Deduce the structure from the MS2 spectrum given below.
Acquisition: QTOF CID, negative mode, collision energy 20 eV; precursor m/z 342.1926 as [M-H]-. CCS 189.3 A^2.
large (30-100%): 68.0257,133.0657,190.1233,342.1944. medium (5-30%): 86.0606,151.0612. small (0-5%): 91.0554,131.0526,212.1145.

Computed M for [M-H]-: 342.1926 + 1.0073 = 343.1999
Got 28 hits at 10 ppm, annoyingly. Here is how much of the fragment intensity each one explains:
C13H26ClN9 -0.3 ppm, 100%
C18H33NOS2 -1.4 ppm, 100%
C18H25N5O2 -2.8 ppm, 99%
Tied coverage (C18H25N5O2 / C13H26ClN9). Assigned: C18H25N5O2 | -2.8 ppm | RDBE 9
Can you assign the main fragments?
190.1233 C12H16NO-, loss of C6H8N4O
151.0612 C6H7N4O-, loss of C12H17NO
133.0657 C9H9O-, loss of C9H15N5O
86.0606 C4H8NO-, loss of C14H16N4O
68.0257 C2H2N3-, loss of C16H22N2O2
Structural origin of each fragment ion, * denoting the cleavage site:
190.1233 *N1CCOC(CCc2ccccc2)C1
151.0612 *C(=O)NC(C)Cn1cncn1
133.0657 *OC(*)CCc1ccccc1
68.0257 *n1cncn1
Structure: CC(Cn1cncn1)NC(=O)N1CCOC(CCc2ccccc2)C1 (C18H25N5O2).
